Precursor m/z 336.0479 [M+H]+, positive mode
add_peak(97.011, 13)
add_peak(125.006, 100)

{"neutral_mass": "335.0398", "formula": "C14H13N3O3S2", "precursor_ion": "C14H14N3O3S2+", "fragments": "97.011 C5H5S+", "groups": "aniline nitrogen; sulfonamide; benzene ring; thiophene", "smiles": "Cc1cscc1-c1nc(-c2ccc(NS(C)(=O)=O)cc2)no1", "instrument": "Bruker timsTOF Pro 2", "collision_energy": "40 eV"}
